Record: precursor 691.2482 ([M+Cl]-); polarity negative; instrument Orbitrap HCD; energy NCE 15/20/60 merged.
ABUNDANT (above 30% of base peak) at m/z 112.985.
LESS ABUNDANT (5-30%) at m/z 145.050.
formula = C30H44N2O14
rdbe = 10
groups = ester, amide, pyrrolidine
smiles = O=C(OCOC(=O)C1CCCN1C(=O)CCCCC(=O)N1CCCC1C(=O)OCOC(=O)OC1CCOCC1)OC1CCOCC1
name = amyloid P-IN-1
